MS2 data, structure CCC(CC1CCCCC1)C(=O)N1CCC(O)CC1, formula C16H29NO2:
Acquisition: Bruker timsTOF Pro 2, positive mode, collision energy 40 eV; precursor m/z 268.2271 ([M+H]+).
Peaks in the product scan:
tall (> 30 %): [83.0858 [C6H11+],84.0809 [C5H10N+],97.1016 [C7H13+]]
medium (5–30 %): [69.0701 [C5H9+],81.0701 [C6H9+],95.0862 [C7H11+],102.0919 [C5H12NO+],250.2169 [C16H28NO+]]
short (≤ 5 %): [79.0547 [C6H7+],138.0920 [C8H12NO+],156.1037 [C8H14NO2+],268.2276 [C16H30NO2+]]
Collision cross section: 166.8
